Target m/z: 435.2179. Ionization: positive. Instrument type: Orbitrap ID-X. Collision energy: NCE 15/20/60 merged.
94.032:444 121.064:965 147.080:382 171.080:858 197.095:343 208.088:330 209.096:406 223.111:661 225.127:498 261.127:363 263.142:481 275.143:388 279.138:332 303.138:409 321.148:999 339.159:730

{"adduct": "[M+H]+", "formula": "C24H31FO6", "class": "Lipids and lipid-like molecules > Steroids and steroid derivatives > Hydroxysteroids", "groups": "ketone, alcohol, steroid-type tetracycle", "smiles": "C1=CC2(C)C(=CC1=O)C(F)CC1C2C(O)CC2(C)C1CC1OC(C)(C)OC12C(=O)CO", "name": "flunisolide"}
